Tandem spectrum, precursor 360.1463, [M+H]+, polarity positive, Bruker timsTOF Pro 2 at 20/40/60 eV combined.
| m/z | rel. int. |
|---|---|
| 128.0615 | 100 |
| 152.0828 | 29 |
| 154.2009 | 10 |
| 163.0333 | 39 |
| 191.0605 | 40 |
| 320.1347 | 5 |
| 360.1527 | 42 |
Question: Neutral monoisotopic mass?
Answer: 359.1401
Question: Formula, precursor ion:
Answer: C19H23ClN3O2+
Question: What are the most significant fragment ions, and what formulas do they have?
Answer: 163.0333 C10H8Cl+
Question: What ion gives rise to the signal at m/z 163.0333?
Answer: C10H8Cl+
Question: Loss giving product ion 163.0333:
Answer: C9H15N3O2
Question: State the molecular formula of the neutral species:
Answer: C19H22ClN3O2
Question: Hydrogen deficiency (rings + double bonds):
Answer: 10
Question: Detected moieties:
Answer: amide; benzene ring; aryl chloride
Question: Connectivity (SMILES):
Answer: Cc1ccc(C(=O)N(C)C(c2ccc(Cl)cc2)C2CCOCC2)nn1
